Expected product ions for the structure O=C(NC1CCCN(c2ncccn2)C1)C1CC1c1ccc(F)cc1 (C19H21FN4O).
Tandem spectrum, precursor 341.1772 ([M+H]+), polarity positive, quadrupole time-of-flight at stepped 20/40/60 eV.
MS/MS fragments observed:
| m/z | rel. int. |
|---|---|
| 79.029 | 5 |
| 84.056 | 2 |
| 96.056 | 3 |
| 108.056 | 23 |
| 109.048 | 8 |
| 115.055 | 16 |
| 125.039 | 6 |
| 133.045 | 7 |
| 134.072 | 35 |
| 135.061 | 25 |
| 145.045 | 44 |
| 162.103 | 79 |
| 163.056 | 27 |
| 173.052 | 3 |
| 179.130 | 9 |
| 341.178 | 100 |
